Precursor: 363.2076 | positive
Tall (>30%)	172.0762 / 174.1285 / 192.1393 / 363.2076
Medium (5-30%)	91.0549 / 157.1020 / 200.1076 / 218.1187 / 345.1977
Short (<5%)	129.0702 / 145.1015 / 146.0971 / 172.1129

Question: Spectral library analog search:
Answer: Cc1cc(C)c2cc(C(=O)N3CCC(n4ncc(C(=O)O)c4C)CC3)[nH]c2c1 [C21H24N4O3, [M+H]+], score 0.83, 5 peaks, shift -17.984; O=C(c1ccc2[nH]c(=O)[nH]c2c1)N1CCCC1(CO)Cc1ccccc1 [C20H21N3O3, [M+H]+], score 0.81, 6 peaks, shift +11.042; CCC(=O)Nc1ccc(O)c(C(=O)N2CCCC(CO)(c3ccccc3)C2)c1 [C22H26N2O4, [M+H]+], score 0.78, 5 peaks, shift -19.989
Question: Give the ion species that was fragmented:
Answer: [M+H]+
Question: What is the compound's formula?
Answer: C23H26N2O2
Question: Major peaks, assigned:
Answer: 218.1187 C13H16NO2+, 200.1076 C13H14NO+, 192.1393 C12H18NO+, 174.1285 C12H16N+, 172.0762 C11H10NO+
Question: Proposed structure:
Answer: C1CCC(CO)(c2ccccc2)CN1C(=O)c1cc2c(C)cc(C)cc2[nH]1
Question: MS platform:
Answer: Bruker timsTOF Pro 2
Question: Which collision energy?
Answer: 20 eV
Question: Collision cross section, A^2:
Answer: 193.5
